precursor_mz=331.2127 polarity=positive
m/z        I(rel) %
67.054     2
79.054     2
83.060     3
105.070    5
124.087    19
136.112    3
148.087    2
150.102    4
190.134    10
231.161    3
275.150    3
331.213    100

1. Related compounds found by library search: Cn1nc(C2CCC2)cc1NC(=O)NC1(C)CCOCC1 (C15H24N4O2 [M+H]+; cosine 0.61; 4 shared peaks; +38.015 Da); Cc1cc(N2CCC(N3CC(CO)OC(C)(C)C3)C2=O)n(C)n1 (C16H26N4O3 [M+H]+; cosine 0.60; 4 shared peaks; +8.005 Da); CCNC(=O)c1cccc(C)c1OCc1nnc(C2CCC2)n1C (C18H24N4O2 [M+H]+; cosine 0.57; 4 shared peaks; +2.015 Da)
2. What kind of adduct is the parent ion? [M+H]+
3. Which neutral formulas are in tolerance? C18H26N4O2 (-0.5 ppm), C15H30ClF3N2 (+1.4 ppm), C17H30O6 (+3.6 ppm), C15H27FN4O3 (-3.9 ppm); 12 CHNOPSFCl formulas within 5 ppm
4. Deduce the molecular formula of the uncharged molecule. C18H26N4O2
5. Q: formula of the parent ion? C18H27N4O2+
6. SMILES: Cc1cc(N2C3CCC2CC2(C3)CN(C)C(=O)C(C)O2)nc(C)n1
7. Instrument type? Orbitrap ID-X
8. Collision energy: stepped or merged NCE 20/60/75
